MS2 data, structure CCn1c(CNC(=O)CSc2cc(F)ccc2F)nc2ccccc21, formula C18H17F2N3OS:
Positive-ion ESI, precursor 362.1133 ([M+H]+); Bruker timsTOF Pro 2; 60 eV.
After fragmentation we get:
159.092:100 131.061:54[C8H7N2+] 132.069:33[C8H8N2+] 119.061:29[C7H7N2+] 118.065:28 91.054:26 174.103:22 92.050:18 157.077:18 146.072:17 104.050:12 117.058:10
Ion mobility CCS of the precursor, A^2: 176.9
